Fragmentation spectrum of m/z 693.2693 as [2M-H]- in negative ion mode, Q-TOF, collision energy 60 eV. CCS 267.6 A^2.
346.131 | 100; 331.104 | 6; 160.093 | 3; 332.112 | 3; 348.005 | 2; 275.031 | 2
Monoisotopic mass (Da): 347.1382
Molecular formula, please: C19H17N5O2
